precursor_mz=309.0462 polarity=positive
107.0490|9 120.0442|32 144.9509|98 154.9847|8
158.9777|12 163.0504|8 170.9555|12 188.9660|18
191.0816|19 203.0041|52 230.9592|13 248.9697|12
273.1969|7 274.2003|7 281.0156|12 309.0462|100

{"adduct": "[M+H]+", "candidate_formulas": "C6H15Cl2FN6OS (0.0 ppm), C14H13ClN2O2S (+1.0 ppm), C17H6F2N2O2 (-2.6 ppm), C11H17Cl2F3S (+3.0 ppm), C13H18Cl2O2S (-5.0 ppm); 43 CHNOPSFCl formulas within 5 ppm", "formula": "C14H13ClN2O2S", "fragments": "281.0156 C12H10ClN2O2S+, 191.0816 C10H11N2O2+, 158.9777 C5H4ClN2S+, 144.9509 C5H2ClOS+, 120.0442 C7H6NO+", "neutral_losses": "C2H4 (ethylene) to 281.0156", "groups": "amide; benzene ring; thiophene; aryl chloride", "smiles": "CCOc1ccccc1C=NNC(=O)c1ccc(Cl)s1", "instrument": "Orbitrap ID-X", "collision_energy": "NCE 20"}
